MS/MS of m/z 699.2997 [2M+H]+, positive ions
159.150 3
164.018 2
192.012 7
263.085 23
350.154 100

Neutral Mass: 349.1460
Formula: C17H23N3O3S
Fragments: 192.012 C9H6NO2S+
Rdbe: 8
Groups: amide; tertiary amine; pyridine; morpholine; thiophene
Smiles: CC(C)(CNC(=O)Cn1ccc(=O)c2sccc21)N1CCOCC1
Instrument: Bruker timsTOF Pro 2
Collision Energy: 20/40/60 eV combined
Ccs: 261.0
